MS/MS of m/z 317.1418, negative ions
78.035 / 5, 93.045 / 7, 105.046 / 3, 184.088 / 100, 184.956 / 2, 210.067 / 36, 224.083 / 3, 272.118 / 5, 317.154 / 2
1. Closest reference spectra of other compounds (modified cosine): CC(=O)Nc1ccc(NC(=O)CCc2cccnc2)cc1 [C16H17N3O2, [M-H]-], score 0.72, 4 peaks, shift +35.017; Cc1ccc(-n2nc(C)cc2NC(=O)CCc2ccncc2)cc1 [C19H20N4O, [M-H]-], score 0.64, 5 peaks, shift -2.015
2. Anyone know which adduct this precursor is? [M-H]-
3. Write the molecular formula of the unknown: C19H18N4O
4. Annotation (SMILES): O=C(CCc1cccnc1)Nc1ccc(Nc2ccncc2)cc1
5. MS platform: Bruker timsTOF Pro 2
6. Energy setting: 40 eV
7. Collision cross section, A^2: 187.5
